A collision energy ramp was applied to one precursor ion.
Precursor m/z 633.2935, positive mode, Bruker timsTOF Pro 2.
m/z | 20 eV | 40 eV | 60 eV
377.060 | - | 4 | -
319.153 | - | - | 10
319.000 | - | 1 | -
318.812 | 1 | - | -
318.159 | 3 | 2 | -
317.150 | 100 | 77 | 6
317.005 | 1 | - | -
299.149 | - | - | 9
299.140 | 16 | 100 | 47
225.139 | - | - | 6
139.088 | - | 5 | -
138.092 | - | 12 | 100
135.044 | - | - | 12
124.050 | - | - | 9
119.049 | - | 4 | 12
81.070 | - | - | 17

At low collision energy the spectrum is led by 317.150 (C17H21N2O4+); at high energy, 138.092 (C8H12NO+) takes over.
{"adduct": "[2M+H]+", "fragments": "317.150 C17H21N2O4+; 299.140 C17H19N2O3+; 138.092 C8H12NO+; 135.044 C8H7O2+; 119.049 C8H7O+", "formula": "C17H20N2O4", "smiles": "CCC(NC(=O)Cc1ccc(C(=O)O)cc1)c1c(C)noc1C"}
